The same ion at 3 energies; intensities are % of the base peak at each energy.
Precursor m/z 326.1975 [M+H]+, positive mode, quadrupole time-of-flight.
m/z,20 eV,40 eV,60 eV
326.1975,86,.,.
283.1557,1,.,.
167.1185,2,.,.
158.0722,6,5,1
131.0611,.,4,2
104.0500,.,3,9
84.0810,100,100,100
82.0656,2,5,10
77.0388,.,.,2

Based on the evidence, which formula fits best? C18H23N5O
SMILES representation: CN1CCCC1C(=O)N(Cc1ccc(-n2cncn2)cc1)C1CC1
Best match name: N-cyclopropyl-1-methyl-N-{[4-(1H-1,2,4-triazol-1-yl)phenyl]methyl}pyrrolidine-2-carboxamide
